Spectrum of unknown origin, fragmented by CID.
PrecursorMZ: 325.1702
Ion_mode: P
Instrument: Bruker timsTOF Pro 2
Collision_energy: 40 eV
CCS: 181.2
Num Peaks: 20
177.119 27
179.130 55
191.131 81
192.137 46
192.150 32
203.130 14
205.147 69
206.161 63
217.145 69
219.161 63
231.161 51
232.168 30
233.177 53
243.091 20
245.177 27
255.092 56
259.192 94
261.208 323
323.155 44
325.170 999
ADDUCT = [M+H]+
NEUTRAL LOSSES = O2S (sulfur dioxide) to 261.208
FORMULA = C15H24N4O2S
NAME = 2-methyl-4-[6-(3-methylpiperidin-1-yl)pyrimidin-4-yl]-1lambda6-thiomorpholine-1,1-dione
SMILES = C1(C)CCCN(c2cc(N3CCS(=O)(=O)C(C)C3)ncn2)C1
